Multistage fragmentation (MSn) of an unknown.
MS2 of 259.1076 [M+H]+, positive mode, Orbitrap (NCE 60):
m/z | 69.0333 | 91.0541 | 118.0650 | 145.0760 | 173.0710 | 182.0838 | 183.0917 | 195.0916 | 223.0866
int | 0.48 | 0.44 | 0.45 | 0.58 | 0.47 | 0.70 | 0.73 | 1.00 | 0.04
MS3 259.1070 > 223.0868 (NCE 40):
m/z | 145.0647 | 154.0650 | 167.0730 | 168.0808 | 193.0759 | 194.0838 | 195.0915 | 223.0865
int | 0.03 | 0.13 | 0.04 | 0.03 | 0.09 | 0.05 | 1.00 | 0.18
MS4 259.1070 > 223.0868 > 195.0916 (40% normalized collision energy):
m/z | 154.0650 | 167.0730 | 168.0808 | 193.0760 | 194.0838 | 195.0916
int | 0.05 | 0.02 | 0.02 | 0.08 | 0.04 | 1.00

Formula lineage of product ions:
C14H15N2O3+ -(H4O2)-> C14H11N2O+ -(CO)-> C13H11N2+
Question: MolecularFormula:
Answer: C14H14N2O3
Question: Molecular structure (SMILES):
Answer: O=C(O)C1CCOC1c1nccn1-c1ccccc1
